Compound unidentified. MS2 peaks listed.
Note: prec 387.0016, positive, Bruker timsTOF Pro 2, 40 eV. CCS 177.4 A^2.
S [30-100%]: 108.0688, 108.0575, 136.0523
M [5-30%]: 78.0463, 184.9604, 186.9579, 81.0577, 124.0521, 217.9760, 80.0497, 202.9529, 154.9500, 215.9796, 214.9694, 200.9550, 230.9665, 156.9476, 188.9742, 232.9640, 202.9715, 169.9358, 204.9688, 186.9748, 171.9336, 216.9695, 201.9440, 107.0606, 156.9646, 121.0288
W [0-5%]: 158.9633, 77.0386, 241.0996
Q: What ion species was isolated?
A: [M+H]+
Q: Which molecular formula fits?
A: C14H15BrN2O4S
Q: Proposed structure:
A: COc1cc(S(=O)(=O)Nc2cccc(C)n2)c(OC)cc1Br
